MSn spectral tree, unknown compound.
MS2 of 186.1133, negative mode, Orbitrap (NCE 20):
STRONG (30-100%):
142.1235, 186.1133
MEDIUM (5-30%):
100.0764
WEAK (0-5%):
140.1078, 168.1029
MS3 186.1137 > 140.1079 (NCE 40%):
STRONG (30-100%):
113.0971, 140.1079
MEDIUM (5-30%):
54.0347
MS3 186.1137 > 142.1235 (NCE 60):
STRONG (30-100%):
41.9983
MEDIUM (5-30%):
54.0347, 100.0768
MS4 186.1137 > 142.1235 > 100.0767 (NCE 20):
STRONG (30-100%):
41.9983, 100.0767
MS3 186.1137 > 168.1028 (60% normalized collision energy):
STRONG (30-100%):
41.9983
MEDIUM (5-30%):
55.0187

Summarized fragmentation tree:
C9H16NO3- -(CH2O2)-> C8H14NO-
C9H16NO3- -(CO2)-> C8H16NO- -(C3H6)-> C5H10NO-
C9H16NO3- -(H2O)-> C9H14NO2-
Question: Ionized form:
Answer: [M-H]-
Question: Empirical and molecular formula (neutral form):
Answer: C9H17NO3
Question: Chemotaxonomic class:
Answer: Organic acids and derivatives > Carboxylic acids and derivatives > Amino acids, peptides, and analogues
Question: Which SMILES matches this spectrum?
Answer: CC(C)(C)C(=O)NCCCC(=O)O
Question: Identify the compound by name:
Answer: Pivagabine
